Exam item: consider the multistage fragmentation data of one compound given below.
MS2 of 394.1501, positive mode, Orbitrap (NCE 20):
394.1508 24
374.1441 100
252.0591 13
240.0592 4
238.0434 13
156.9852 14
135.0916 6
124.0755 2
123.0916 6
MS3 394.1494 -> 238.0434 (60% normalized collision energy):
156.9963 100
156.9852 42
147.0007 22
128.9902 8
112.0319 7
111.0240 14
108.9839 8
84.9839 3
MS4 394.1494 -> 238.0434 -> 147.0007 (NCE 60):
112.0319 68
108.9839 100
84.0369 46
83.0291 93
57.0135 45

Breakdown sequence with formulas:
C20H23ClF2N3O+ -(C8H13FN2)-> C12H10ClFNO+
Question: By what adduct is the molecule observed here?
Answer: [M+H]+
Question: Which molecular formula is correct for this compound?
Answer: C20H22ClF2N3O
Question: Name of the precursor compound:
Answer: Befiradol
Question: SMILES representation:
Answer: Cc1ccc(CNCC2(F)CCN(C(=O)c3ccc(F)c(Cl)c3)CC2)nc1
